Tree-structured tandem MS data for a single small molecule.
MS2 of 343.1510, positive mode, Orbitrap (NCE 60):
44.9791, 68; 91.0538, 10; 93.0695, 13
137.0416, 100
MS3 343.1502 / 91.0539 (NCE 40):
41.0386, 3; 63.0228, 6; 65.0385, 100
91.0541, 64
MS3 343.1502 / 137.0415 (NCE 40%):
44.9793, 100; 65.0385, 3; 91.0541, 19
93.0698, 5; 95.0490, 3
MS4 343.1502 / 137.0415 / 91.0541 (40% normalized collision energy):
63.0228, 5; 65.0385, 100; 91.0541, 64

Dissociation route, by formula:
C16H27N2O2S2+, minus C9H20N2O2S2 gives C7H7+
C16H27N2O2S2+, minus C8H18N2O2S gives C8H9S+, minus CH2S gives C7H7+
1. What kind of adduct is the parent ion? [M+H]+
2. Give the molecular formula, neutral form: C16H26N2O2S2
3. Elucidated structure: CCS(=O)(=O)NCC1CCN(Cc2ccccc2SC)CC1
